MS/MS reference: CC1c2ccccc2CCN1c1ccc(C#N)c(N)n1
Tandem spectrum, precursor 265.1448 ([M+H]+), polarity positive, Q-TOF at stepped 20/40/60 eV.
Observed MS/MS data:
strong (>30%): 265.145 [C16H17N4+] 147.067 [C7H7N4+] 91.055 [C7H7+] 131.086 [C10H11+] 118.041 [C6H4N3+]
medium (5-30%): 91.030 [C5H3N2+] 116.062 [C9H8+] 159.067 [C8H7N4+]
Ion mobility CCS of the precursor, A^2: 167.2
